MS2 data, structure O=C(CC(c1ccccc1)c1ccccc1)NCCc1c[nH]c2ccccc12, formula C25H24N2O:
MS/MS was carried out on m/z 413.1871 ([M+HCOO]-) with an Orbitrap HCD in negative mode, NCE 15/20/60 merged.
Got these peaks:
mz:
367.179 44.998 41.998 92.050
Height:
100 35 24 13
annotation:
- - [CNO-] -
